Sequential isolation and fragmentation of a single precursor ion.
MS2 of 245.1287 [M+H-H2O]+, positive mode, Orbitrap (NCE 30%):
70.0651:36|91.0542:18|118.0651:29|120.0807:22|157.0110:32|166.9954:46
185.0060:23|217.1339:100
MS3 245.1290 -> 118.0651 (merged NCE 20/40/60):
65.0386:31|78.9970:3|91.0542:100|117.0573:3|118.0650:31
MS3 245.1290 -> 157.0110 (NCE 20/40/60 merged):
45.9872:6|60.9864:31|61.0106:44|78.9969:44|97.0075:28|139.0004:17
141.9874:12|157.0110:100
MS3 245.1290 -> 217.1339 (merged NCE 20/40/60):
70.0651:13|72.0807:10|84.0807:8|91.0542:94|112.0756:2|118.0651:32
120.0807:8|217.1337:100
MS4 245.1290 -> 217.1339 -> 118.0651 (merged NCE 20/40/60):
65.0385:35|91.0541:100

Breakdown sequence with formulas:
C14H17N2O2+ -(C6H9NO2)-> C8H8N+
C14H17N2O2+ -(CO)-> C13H17N2O+ -(C5H9NO)-> C8H8N+
- Assigned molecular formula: C14H18N2O3
- Give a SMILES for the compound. O=C(NCC(=O)N1CCCC1)C(O)c1ccccc1
